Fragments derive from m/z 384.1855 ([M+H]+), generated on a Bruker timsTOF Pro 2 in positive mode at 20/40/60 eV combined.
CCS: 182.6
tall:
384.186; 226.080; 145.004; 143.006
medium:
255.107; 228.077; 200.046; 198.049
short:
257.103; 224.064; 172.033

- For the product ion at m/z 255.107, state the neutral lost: C6H11NO2
- Neutral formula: C19H27ClFN3O2
- Degree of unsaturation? 7
- Detected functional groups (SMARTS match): amide; secondary amine; tertiary amine; benzene ring; piperidine; aryl fluoride; aryl chloride
- Give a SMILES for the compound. NC(=O)C1(CNC2CCN(Cc3c(F)cccc3Cl)CC2)CCOCC1
